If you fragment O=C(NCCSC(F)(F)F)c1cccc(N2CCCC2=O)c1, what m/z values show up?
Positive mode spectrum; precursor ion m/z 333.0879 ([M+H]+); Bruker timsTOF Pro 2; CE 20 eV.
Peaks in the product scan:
m/z=188.0713 intensity=999, m/z=231.1132 intensity=57 id=C13H15N2O2+, m/z=247.0905 intensity=63 id=C13H15N2OS+, m/z=333.0885 intensity=115 id=C14H16F3N2O2S+
